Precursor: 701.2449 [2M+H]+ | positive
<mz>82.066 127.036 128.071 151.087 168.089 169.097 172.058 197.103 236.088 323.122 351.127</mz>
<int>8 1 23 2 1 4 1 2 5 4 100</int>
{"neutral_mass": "350.1190", "formula": "C16H16F2N4O3", "precursor_ion": "C32H33F4N8O6+", "groups": "carboxylic acid, amide, benzene ring, aryl fluoride", "smiles": "O=C(Cc1cccc(F)c1F)NC1CC(C(=O)O)CC1n1ccnn1", "instrument": "Bruker timsTOF Pro 2", "collision_energy": "stepped 20/40/60 eV", "ccs": "233.0"}
